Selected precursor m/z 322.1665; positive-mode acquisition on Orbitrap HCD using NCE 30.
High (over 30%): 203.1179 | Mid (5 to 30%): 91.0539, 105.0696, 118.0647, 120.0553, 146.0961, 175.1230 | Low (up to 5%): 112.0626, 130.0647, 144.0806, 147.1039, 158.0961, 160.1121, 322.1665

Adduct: [M+H]+
Neutral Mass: 321.1590
Diagnostic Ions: 91.0539 = benzyl/tropylium
Formula: C18H19N5O
Smiles: CCC(Cc1ccccc1)=NNC(=O)Cn1nc2ccccc2n1
